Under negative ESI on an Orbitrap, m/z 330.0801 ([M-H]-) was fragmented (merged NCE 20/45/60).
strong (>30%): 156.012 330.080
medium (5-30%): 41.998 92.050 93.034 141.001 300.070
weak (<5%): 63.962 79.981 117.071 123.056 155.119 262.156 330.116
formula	C17H17NO4S
neutral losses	CH2O (formaldehyde) to 300.070
smiles	O=C(CC1OCCc2ccccc21)NS(=O)(=O)c1ccccc1
